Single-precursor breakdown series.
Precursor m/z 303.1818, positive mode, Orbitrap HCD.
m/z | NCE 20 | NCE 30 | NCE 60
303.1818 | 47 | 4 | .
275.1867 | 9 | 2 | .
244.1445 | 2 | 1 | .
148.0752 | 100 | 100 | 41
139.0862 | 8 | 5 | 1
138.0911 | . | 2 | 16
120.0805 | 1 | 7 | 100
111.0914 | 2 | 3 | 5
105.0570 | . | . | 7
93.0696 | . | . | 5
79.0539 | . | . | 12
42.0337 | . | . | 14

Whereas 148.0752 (C9H10NO+) is the most intense fragment under gentle conditions, 120.0805 (C8H10N+) prevails under harsh ones.
- The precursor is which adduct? [M+H]+
- Formula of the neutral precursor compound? C16H22N4O2
- Resolved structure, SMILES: CN(C)c1cccc(C(=O)N2CC(N3CCNC(=O)C3)C2)c1
